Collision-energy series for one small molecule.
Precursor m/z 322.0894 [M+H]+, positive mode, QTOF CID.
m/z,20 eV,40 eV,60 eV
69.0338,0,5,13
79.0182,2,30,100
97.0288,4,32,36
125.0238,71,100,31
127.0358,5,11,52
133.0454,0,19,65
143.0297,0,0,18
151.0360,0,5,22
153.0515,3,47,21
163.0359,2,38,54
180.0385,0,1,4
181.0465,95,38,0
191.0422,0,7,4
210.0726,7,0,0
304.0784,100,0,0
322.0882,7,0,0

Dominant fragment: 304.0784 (C16H12F2NO3+) at low energy, 79.0182 (C5H3O+) at high energy.
fragments	304.0784 C16H12F2NO3+; 181.0465 C10H7F2O+; 163.0359 C10H5F2+; 153.0515 C9H7F2+; 151.0360 C9H5F2+; 143.0297 C10H4F+; 133.0454 C9H6F+; 127.0358 C7H5F2+
formula	C16H13F2NO4
smiles	O=C(O)c1ccc(CNC(=O)C2CC2c2ccc(F)c(F)c2)o1
name	5-({[2-(3,4-difluorophenyl)cyclopropyl]formamido}methyl)furan-2-carboxylic acid
